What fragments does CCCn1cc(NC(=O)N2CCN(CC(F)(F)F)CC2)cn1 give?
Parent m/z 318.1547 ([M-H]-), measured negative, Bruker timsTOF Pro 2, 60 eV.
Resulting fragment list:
```text
68.995: 19% CF3-
80.050: 20% C5H6N-
81.046: 54% C4H5N2-
92.024: 6% C4H2N3-
107.012: 65% C4H2F3-
108.021: 100% C4H2N3O-
108.026: 21%
121.065: 5%
149.082: 7% C7H9N4-
```
Ion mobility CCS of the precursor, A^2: 179.7
